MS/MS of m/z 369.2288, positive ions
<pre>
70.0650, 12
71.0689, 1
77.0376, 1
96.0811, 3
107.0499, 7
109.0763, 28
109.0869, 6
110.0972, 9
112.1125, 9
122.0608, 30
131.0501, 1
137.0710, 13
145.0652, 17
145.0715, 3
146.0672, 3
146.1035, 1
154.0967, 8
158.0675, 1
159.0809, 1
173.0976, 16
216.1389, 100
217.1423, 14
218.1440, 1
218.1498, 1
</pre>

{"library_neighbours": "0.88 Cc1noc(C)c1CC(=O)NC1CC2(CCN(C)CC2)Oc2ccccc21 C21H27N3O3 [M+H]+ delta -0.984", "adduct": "[M+H]+", "neutral_mass": "368.2212", "candidate_formulas": "C21H28N4O2 (+0.8 ppm), C20H32O6 (+4.4 ppm), C14H25FN10O (+5.0 ppm); 39 CHNOPSFCl formulas within 10 ppm", "formula": "C21H28N4O2", "fragments": "216.1389 C14H18NO+; 173.0976 C12H13O+; 145.0652 C10H9O+; 137.0710 C7H9N2O+; 122.0608 C7H8NO+; 112.1125 C7H14N+; 109.0763 C6H9N2+; 70.0650 C4H8N+", "smiles": "Cc1nn(C)cc1CC(=O)NC1CC2(CCN(C)CC2)Oc2ccccc21", "instrument": "Bruker timsTOF Pro 2", "collision_energy": "40 eV", "ccs": "187.0"}
